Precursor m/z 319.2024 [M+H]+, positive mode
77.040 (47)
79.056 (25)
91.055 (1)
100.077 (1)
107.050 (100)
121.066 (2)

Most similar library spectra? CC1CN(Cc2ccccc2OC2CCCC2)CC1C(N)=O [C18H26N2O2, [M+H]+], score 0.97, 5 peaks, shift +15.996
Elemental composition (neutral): C18H26N2O3
Annotated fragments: 107.050 C7H7O+; 79.056 C6H7+; 77.040 C6H5+
Structural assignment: COC1CC(C(N)=O)N(Cc2ccccc2OC2CCCC2)C1
Substance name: (2S,4S)-1-{[2-(cyclopentyloxy)phenyl]methyl}-4-methoxypyrrolidine-2-carboxamide
Instrument: Bruker timsTOF Pro 2
Which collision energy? 60 eV
CCS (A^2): 172.9
